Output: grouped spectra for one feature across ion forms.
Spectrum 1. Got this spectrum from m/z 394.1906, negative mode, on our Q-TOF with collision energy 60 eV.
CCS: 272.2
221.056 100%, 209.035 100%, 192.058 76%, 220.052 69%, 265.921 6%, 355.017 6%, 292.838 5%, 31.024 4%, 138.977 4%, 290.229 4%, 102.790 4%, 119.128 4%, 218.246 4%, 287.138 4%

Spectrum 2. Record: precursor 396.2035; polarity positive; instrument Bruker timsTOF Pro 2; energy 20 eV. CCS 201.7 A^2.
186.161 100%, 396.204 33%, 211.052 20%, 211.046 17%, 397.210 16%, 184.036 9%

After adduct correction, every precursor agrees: 395.1979 from 394.1906 as [M-H]-; 395.1962 from 396.2035 as [M+H]+.
Formula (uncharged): C21H25N5O3. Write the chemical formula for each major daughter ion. from the [M+H]+ precursor, 186.161 C9H20N3O+. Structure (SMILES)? O=C(c1c[nH]nc1-c1cc2ccccc2o1)N1CCN(CC(=O)NC(C)C)CC1.
